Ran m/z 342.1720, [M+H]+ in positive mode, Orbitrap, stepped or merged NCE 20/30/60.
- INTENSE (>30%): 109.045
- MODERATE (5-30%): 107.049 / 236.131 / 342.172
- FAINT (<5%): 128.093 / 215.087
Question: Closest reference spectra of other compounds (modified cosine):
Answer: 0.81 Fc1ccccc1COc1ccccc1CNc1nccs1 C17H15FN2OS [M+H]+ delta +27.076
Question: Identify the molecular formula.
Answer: C18H20FN5O
Question: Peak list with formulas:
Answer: 109.045 C7H6F+, 107.049 C7H7O+
Question: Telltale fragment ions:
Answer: 109.045 = fluorobenzyl
Question: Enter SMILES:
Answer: CCCn1nnnc1NCc1ccccc1OCc1ccc(F)cc1
Question: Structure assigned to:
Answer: N-{2-[(4-fluorobenzyl)oxy]benzyl}-1-propyl-1H-tetrazol-5-amine
